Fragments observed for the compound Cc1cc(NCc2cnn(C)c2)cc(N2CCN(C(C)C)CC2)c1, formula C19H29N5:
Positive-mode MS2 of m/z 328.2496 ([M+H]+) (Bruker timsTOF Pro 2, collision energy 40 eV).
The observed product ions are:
86.0972 3
95.0611 100
147.0918 3
149.1078 12
161.1076 10
175.1229 5
192.1500 22
203.1423 5
204.1497 17
229.1455 13
234.1970 17
243.1611 60
246.1974 8
283.1800 4
286.2034 11
328.2502 7
CCS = 192.2
